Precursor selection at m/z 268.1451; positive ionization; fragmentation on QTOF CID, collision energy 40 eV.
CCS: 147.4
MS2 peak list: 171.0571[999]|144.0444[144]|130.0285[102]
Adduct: [M+H]+
Candidate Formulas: C16H17N3O (+2.5 ppm), C15H22ClNO (-4.4 ppm), C10H19F2N3O3 (-6.1 ppm), C12H23ClFNO2 (-8.7 ppm); 11 CHNOPSFCl formulas within 10 ppm
Formula: C16H17N3O
Fragments: 171.0571 C10H7N2O+
Groups: amide, benzene ring, pyrrolidine, pyrazole
Smiles: O=C(c1ccccc1-n1cccn1)N1C2CCC1CC2
Name: 7-[2-(1H-pyrazol-1-yl)benzoyl]-7-azabicyclo[2.2.1]heptane
